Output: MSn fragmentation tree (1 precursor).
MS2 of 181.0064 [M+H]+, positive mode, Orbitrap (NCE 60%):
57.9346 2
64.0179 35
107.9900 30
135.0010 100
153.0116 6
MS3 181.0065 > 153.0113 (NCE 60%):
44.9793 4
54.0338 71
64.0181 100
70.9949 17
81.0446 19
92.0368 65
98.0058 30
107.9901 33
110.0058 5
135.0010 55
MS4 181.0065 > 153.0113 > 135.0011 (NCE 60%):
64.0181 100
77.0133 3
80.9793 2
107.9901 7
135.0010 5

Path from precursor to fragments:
C7H5N2O2S+ -(CO)-> C6H5N2OS+ -(H2O)-> C6H3N2S+
Which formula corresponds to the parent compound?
C7H4N2O2S
SMILES:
O=C(O)c1ncnc2sccc12
What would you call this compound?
thieno[2,3-d]pyrimidine-4-carboxylic acid
